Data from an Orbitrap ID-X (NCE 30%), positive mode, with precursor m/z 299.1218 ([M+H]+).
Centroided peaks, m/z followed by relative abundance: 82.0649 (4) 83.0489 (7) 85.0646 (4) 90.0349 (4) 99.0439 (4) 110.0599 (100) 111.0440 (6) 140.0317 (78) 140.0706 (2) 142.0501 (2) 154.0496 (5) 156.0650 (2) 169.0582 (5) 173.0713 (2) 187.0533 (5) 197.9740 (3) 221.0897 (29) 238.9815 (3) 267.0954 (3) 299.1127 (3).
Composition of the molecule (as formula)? C11H17F3N2O4. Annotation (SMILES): COC1(C(=O)O)CCN(C(=O)N(C)CC(F)(F)F)CC1.
